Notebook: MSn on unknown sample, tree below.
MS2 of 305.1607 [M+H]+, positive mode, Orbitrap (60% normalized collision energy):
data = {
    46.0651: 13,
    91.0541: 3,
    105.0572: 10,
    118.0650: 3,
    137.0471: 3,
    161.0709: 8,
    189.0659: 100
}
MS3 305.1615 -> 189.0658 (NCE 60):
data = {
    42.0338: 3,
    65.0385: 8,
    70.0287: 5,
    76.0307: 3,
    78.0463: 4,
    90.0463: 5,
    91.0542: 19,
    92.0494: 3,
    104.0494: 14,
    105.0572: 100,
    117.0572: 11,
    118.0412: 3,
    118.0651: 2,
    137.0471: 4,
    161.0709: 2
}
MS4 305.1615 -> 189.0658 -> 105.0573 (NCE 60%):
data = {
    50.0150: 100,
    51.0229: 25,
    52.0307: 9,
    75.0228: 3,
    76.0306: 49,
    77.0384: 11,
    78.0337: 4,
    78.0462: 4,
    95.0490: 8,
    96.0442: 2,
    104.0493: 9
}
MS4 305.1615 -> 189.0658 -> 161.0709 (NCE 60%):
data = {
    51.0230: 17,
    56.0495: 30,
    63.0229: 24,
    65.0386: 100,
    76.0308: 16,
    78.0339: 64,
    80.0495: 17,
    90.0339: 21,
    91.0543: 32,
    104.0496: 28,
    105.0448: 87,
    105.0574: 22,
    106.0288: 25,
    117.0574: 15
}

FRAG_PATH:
C15H21N4O3+ -(C5H12N2O)-> C10H9N2O2+ -(C3H2NO2)-> C7H7N+
C15H21N4O3+ -(C5H12N2O)-> C10H9N2O2+ -(CO)-> C9H9N2O+
Formula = C15H20N4O3
Smiles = CC(NC(=O)c1ccc(N2CCNC2=O)cc1)C(=O)N(C)C
